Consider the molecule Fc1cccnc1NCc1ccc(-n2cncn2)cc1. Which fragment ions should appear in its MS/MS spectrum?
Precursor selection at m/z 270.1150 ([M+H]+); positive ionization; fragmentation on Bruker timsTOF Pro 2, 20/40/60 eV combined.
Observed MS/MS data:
strong (>30%): 104.0506 158.0722
medium (5-30%): 77.0399 78.0364 125.0519 131.0614 270.1161
weak (<5%): 146.0719 201.0826
